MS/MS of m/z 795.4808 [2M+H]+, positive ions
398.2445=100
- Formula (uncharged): C23H31N3O3
- Assign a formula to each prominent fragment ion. 398.2445 C23H32N3O3+
- Double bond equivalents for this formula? 10
- MS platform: Bruker timsTOF Pro 2
- Which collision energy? 20 eV
- Collision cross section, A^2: 290.7
